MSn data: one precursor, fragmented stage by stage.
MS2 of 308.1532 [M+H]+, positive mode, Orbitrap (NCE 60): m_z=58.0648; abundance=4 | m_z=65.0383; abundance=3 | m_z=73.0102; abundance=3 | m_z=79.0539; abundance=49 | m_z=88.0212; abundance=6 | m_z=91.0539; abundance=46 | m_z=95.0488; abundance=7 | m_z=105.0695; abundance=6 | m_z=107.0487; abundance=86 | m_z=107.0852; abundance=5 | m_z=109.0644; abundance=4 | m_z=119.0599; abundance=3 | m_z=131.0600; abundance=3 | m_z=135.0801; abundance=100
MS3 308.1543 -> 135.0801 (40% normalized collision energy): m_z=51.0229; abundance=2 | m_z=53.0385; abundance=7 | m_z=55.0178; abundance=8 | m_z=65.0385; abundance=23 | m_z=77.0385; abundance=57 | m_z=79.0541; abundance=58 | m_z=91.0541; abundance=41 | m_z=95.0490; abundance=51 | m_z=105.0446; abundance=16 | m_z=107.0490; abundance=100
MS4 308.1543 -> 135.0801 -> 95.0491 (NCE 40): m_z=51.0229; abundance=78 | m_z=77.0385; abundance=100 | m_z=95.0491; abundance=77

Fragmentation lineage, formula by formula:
C14H22N5OS+ -(C5H11N5S)-> C9H11O+ -(C3H4)-> C6H7O+
{"formula": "C14H21N5OS", "smiles": "CCOc1cccc(CNCCCSc2nnnn2C)c1"}
